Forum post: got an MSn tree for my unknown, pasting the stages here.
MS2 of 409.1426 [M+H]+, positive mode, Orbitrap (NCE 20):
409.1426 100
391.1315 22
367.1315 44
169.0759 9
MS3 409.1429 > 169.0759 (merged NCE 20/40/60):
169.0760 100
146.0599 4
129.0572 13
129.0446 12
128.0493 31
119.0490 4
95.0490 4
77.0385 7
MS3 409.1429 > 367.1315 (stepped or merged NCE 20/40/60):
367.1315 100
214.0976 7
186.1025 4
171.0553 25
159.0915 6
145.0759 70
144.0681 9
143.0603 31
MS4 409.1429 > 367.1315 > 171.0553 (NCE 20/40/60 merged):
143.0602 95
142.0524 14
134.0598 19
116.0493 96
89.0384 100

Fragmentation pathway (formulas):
C22H22ClN4O2+ -(C11H13ClN2O2)-> C11H9N2+
C22H22ClN4O2+ -(C2H2O)-> C20H20ClN4O+ -(C10H13ClN2)-> C10H7N2O+
Formula: C22H21ClN4O2
Smiles: CC(=O)Nc1cccc2c(C(=O)N3CCN(c4ccccc4Cl)CC3)ccnc12
Name: N-{4-[4-(2-CHLOROPHENYL)PIPERAZINE-1-CARBONYL]QUINOLIN-8-YL}ACETAMIDE
